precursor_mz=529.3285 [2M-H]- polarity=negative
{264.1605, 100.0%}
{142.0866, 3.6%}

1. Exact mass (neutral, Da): 265.1678
2. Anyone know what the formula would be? C15H23NO3
3. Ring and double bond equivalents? 5
4. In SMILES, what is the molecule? CC1CCC(C(=O)O)CN1C(=O)CC1=CCCCC1
5. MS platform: Bruker timsTOF Pro 2
6. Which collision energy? 20 eV
7. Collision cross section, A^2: 232.3
